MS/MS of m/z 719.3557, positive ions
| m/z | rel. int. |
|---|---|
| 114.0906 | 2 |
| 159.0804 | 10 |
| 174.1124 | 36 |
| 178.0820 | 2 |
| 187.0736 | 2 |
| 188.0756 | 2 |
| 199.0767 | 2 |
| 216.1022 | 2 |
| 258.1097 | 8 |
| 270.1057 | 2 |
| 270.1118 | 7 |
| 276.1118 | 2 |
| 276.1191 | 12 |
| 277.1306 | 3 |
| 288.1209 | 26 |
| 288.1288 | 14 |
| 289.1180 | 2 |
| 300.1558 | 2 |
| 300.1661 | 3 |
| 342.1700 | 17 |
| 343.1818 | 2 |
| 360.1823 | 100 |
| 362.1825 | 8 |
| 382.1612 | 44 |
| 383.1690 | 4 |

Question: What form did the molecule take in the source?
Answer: [2M+H]+
Question: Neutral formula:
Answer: C20H25NO5
Question: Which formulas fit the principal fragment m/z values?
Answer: 360.1823 C20H26NO5+, 288.1209 C16H18NO4+, 174.1124 C8H16NO3+
Question: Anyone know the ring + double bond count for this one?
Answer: 9
Question: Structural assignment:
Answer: Cc1cc2occ(CC(=O)N(CCC(=O)O)C3CCOCC3)c2cc1C
Question: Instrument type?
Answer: Bruker timsTOF Pro 2
Question: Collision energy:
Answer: 40 eV
Question: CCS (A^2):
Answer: 260.3
